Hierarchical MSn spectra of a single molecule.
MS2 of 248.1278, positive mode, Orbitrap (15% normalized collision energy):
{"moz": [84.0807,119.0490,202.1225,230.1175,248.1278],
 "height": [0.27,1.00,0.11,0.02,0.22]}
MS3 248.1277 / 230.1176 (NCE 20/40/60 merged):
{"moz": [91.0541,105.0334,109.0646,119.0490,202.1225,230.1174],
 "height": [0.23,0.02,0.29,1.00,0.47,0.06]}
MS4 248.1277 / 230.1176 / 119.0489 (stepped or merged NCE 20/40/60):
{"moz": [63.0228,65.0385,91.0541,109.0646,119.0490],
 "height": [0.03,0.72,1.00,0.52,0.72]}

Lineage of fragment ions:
C14H18NO3+, minus H2O gives C14H16NO2+, minus C6H9NO gives C8H7O+
The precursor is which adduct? [M+H]+. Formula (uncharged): C14H17NO3. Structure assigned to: 1-(3-METHYLBENZOYL)PIPERIDINE-2-CARBOXYLIC ACID. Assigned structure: Cc1cccc(C(=O)N2CCCCC2C(=O)O)c1.
